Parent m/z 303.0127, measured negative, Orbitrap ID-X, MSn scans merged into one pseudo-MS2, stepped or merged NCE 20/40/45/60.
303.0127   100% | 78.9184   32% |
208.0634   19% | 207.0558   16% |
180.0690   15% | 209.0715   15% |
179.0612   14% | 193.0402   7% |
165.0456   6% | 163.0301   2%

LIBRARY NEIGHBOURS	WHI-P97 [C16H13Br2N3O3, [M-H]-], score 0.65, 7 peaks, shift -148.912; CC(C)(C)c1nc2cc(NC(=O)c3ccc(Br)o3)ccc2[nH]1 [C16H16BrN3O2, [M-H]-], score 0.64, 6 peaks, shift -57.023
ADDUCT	[M-H]-
NEUTRAL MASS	304.0211
FORMULA	C14H13BrN2O
DIAGNOSTIC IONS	78.9184 = bromide
SMILES	CC(C)(C)c1cc(C=C(C#N)C#N)cc(Br)c1O
